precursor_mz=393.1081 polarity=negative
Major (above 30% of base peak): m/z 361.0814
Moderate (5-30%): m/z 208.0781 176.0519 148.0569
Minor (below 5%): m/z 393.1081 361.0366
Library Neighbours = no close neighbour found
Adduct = [M-H]-
Formula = C19H17F3N2O4
Fragments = 361.0814 C18H12F3N2O3-; 208.0781 C11H11FNO2-; 176.0519 C10H7FNO-; 148.0569 C9H7FN-
Groups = amide; methoxy; carbamate; benzene ring; aryl fluoride
Smiles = COC(=O)N1CCc2ccc(F)cc2C1C(=O)Nc1cccc(OC(F)F)c1
Instrument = Orbitrap ID-X
Collision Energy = NCE 20%
